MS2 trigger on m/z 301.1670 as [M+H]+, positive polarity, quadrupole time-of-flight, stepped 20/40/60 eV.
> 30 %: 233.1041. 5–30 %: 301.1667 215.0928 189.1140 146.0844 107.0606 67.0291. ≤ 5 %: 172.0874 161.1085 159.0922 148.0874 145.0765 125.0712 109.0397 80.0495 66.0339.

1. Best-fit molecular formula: C16H20N4O2
2. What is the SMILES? Cc1cc(C)nc(-n2cc(C(=O)OC3CCCC3)c(C)n2)n1
